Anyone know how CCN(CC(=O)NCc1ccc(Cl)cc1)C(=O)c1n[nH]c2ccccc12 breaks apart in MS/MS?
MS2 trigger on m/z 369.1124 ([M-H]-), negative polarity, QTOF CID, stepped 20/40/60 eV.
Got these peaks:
Major (over 30%):
117.046 284.060 369.112
Moderate (5 to 30%):
111.001 116.027 144.032 199.039 202.099 222.020 225.080 251.059 266.050
